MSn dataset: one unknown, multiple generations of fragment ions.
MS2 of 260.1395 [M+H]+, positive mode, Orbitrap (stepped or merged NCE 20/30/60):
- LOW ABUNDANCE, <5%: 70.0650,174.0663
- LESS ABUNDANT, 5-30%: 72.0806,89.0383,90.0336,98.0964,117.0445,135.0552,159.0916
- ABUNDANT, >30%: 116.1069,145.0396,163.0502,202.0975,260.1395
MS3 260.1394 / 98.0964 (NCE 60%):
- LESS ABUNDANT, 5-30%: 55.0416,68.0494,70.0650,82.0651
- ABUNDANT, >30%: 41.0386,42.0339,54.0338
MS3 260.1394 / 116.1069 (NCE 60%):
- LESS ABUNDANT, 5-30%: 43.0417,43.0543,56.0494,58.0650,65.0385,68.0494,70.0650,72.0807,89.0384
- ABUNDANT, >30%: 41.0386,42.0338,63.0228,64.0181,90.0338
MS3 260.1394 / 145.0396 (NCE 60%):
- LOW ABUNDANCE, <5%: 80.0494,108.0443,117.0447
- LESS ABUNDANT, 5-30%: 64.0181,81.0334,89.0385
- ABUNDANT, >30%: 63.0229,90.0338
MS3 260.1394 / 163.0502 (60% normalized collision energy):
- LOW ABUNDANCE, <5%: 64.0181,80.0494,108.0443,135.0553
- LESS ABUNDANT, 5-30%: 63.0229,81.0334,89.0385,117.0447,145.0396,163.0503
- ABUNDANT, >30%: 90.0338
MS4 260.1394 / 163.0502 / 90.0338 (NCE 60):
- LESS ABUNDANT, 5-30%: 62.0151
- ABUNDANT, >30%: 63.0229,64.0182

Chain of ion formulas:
C14H18N3O2+, minus C8H6N2O2 gives C6H12N+
C14H18N3O2+, minus C8H4N2O gives C6H14NO+
C14H18N3O2+, minus C6H13NO gives C8H5N2O+
{"formula": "C14H17N3O2", "smiles": "CC1CN(C(=O)c2n[nH]c3ccccc23)CCCO1"}
